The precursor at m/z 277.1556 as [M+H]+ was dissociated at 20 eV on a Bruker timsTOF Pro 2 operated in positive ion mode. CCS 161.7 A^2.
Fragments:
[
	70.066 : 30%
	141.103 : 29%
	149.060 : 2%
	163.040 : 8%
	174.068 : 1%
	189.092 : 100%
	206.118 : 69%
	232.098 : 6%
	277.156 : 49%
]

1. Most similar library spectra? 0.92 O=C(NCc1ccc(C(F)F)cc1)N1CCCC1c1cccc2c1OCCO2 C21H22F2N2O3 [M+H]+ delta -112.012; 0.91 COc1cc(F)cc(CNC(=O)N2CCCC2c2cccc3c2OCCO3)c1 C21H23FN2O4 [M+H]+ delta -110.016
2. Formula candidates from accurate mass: C12H21FN2O4 (-0.8 ppm), C15H20N2O3 (+3.4 ppm), C13H17FN6 (-5.6 ppm), C10H18F2N6O (-9.7 ppm); 15 CHNOPSFCl formulas within 10 ppm
3. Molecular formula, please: C15H20N2O3
4. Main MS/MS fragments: 206.118 C12H16NO2+, 189.092 C12H13O2+, 70.066 C4H8N+
5. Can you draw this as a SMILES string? CCNC(=O)N1CCCC1c1cccc2c1OCCO2
6. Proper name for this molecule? 2-(2,3-dihydro-1,4-benzodioxin-5-yl)-N-ethylpyrrolidine-1-carboxamide
